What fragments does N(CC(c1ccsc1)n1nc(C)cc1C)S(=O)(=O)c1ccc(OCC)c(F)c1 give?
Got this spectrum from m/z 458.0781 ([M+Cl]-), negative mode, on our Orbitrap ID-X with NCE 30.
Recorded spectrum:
422.101 <1.00> / 142.044 <0.68> / 218.028 <0.63>
141.036 <0.43>
